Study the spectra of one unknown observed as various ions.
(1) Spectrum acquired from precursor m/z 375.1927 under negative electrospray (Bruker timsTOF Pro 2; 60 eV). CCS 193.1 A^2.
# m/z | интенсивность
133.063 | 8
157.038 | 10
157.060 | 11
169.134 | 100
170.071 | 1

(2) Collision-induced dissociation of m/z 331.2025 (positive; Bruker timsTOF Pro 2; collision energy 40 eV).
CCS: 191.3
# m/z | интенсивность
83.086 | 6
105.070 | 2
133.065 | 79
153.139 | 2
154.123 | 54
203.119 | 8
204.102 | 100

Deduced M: 330.1945 from 375.1927 as [M+HCOO]-; 330.1952 from 331.2025 as [M+H]+.
- What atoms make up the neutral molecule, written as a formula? C19H26N2O3
- Product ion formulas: from the [M+HCOO]- precursor, 169.134 C9H17N2O-
- Suggested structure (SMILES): O=C(Cc1ccc2c(c1)CCO2)NCCNC(=O)CC1CCCC1
